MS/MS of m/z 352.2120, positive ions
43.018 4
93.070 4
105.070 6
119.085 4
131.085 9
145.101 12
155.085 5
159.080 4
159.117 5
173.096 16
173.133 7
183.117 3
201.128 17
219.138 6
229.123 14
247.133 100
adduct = [M+NH4]+
candidate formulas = C15H22F4N4 (+0.3 ppm), C19H26O5 (+0.5 ppm), C16H27FO6 (-3.0 ppm), C13H27N4O4P (+3.5 ppm), C14H26F4O4 (+4.3 ppm); 16 CHNOPSFCl formulas within 5 ppm
formula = C19H26O5
precursor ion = C19H30NO5+
fragments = 247.133 C15H19O3+, 229.123 C15H17O2+, 201.128 C14H17O+, 173.096 C12H13O+, 145.101 C11H13+
instrument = Orbitrap ID-X
collision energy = stepped or merged NCE 20/30/60
